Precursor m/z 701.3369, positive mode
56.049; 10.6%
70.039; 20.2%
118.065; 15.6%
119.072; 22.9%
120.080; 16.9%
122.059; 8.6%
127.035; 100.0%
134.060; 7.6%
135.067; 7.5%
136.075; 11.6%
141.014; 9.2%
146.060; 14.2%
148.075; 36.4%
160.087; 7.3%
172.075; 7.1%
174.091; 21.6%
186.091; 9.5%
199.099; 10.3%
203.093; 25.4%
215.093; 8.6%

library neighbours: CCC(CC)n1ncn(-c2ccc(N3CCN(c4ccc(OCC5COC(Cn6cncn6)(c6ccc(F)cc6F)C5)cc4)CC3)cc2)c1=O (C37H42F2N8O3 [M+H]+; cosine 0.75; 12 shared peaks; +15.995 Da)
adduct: [M+H]+
neutral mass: 700.3297
formula: C37H42F2N8O4
fragments: 203.093 C10H11N4O+, 148.075 C9H10NO+, 146.060 C9H8NO+, 136.075 C8H10NO+, 127.035 C7H5F2+, 120.080 C8H10N+, 118.065 C8H8N+, 70.039 C2H4N3+
smiles: CCC(C(C)O)n1ncn(-c2ccc(N3CCN(c4ccc(OCC5COC(Cn6cncn6)(c6ccc(F)cc6F)C5)cc4)CC3)cc2)c1=O
name: Posaconazole
instrument: Orbitrap ID-X
collision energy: NCE 60%
